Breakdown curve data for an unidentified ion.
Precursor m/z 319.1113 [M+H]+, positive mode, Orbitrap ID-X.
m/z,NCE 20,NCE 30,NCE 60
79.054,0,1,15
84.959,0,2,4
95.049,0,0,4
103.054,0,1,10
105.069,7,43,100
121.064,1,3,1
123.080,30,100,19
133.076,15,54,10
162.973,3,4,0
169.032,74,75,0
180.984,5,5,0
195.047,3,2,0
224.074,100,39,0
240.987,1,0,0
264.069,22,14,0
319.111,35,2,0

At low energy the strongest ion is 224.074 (C11H14NO2S+), but at high energy 105.069 (C8H9+) outgrows it.
1. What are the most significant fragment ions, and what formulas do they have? 224.074 C11H14NO2S+, 169.032 C8H9O2S+, 133.076 C8H9N2+, 105.069 C8H9+
2. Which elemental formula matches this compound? C16H18N2O3S
3. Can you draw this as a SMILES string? Cc1ccc(C)c(S(=O)(=O)N2CC(Oc3ccncc3)C2)c1
